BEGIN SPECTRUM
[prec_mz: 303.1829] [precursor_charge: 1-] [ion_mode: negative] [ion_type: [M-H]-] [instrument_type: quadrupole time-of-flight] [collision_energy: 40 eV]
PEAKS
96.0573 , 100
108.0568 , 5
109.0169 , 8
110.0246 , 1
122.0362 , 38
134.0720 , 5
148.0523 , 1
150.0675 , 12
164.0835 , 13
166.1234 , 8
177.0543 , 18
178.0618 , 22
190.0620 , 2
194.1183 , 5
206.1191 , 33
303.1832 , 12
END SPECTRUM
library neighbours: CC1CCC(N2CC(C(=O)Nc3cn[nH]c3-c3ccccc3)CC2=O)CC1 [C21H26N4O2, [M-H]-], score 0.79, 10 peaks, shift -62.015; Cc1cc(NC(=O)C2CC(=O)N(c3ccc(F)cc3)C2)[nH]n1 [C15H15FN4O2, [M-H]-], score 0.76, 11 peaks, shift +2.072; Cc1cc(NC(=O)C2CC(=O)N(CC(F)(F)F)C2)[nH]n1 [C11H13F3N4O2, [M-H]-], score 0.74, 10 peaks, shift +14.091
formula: C16H24N4O2
rdbe: 7
groups: amide, lactam, pyrazole
smiles: n1[nH]c(NC(=O)C2CC(=O)N(C3CCCCCC3)C2)cc1C
